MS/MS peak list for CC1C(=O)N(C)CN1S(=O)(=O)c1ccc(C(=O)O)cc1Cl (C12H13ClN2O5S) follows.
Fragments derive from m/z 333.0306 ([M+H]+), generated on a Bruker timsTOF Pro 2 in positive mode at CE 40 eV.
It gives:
79.054 2
86.060 5
89.039 3
99.000 24
99.056 100
106.066 4
111.000 10
113.071 34
116.050 3
134.061 33
138.994 11
154.990 34
182.995 6
Ion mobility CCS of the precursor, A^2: 173.7
